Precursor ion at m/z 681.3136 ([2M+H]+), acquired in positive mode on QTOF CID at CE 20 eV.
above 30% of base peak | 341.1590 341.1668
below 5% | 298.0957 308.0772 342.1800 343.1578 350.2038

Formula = C18H20N4O3
